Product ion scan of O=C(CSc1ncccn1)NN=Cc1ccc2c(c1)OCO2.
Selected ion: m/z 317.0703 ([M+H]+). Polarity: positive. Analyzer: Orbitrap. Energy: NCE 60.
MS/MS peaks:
<mz_values>81.0444 84.9852 98.0056 113.0166 125.0166 153.0116</mz_values>
<intensity_values>2 3 13 9 100 11</intensity_values>
